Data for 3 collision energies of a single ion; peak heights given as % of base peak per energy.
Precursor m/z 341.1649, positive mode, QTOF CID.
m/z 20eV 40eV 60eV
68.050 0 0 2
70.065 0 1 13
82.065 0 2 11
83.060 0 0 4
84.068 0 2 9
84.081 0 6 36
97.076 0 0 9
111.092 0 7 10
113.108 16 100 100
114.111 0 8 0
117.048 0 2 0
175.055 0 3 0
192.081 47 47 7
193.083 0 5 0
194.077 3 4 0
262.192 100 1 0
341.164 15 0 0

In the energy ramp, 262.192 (C15H24N3O+) starts as the base peak and 113.108 (C6H13N2+) ends as it.
Precursor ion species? [M+H]+. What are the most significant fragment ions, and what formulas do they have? 262.192 C15H24N3O+, 113.108 C6H13N2+, 111.092 C6H11N2+, 84.081 C5H10N+, 82.065 C5H8N+, 70.065 C4H8N+. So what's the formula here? C15H24N4O3S. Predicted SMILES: N1(S(N)(=O)=O)CCN(C(C)C(=O)Nc2ccc(C)c(C)c2)CC1.
